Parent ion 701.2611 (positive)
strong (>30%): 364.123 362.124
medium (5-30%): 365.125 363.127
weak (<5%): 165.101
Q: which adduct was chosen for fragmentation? [2M+Na]+. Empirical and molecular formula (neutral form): C16H22ClN3O3. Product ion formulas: 165.101 C7H14N2NaO+. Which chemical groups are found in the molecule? amide, methoxy, urea, benzene ring, aryl chloride. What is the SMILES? COc1cc(Cl)ccc1CNC(=O)N1CCCN(C(C)=O)CC1. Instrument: Bruker timsTOF Pro 2. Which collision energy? 60 eV. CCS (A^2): 249.3.
